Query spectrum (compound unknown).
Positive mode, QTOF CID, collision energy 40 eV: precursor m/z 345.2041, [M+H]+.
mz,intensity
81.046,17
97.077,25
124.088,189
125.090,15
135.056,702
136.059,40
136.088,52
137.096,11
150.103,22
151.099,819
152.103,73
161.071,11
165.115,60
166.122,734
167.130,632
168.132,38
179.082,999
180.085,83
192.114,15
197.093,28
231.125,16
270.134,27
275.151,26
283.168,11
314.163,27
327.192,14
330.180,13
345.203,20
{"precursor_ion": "C17H25N6O2+", "formula": "C17H24N6O2", "groups": "amide, aniline nitrogen, pyrazole, pyrimidine", "smiles": "c12[nH]nc(C(=O)N(C)Cc3ccnc(N(C)C)n3)c1CC(C)OC2C"}
